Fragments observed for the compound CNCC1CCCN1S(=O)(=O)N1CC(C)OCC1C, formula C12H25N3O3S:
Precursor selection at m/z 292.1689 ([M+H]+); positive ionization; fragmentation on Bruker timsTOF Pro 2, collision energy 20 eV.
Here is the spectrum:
#1 {177.070, 999}
#2 {116.107, 437}
#3 {292.169, 66}
#4 {179.067, 63}
#5 {167.118, 40}
CCS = 167.1
